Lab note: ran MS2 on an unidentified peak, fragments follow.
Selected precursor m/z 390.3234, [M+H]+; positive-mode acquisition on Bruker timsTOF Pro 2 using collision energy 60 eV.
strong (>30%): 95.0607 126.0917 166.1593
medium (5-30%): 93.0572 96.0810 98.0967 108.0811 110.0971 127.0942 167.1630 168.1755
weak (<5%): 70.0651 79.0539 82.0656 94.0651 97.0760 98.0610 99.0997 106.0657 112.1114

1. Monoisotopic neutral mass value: 389.3155
2. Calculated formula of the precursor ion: C22H40N5O+
3. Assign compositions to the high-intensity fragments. 166.1593 C11H20N+, 126.0917 C7H12NO+, 95.0607 C5H7N2+
4. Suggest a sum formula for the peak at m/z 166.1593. C11H20N+
5. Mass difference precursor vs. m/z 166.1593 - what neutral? C11H20N4O
6. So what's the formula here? C22H39N5O
7. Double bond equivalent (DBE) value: 6
8. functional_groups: amide; tertiary amine; piperidine; imidazole
9. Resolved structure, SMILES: CC(C)CCN1CCC(CNC(=O)C2CCN(Cc3nccn3C)CC2)CC1
